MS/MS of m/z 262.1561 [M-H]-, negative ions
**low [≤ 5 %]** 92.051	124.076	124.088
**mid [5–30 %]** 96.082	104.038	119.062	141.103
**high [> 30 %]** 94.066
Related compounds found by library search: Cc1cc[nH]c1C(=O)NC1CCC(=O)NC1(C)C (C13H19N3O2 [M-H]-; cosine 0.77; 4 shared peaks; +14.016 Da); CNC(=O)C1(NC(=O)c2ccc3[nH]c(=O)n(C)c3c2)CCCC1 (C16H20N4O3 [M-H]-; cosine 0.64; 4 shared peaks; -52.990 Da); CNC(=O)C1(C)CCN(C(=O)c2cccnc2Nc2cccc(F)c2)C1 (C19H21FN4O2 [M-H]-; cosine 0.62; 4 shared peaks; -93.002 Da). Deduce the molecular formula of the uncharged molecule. C14H21N3O2. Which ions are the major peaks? 141.103 C7H13N2O-, 119.062 C7H7N2-, 104.038 C6H4N2-, 96.082 C6H10N-, 94.066 C6H8N-. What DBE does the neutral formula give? 6. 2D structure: CCc1[nH]ccc1C(=O)NC1(C(N)=O)CCCCC1. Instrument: Bruker timsTOF Pro 2. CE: 60 eV. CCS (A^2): 165.3.
